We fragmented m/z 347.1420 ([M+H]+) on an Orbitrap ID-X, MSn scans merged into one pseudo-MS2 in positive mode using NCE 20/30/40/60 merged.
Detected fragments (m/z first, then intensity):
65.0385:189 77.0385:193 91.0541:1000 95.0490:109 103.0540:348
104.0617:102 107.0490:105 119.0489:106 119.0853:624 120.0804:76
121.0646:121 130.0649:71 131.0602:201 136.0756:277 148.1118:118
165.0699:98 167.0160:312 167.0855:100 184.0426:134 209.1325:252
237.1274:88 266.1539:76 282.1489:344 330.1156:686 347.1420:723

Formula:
C18H22N2O3S
Top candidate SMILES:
CCC(C(=O)NCCc1ccc(S(N)(=O)=O)cc1)c1ccccc1
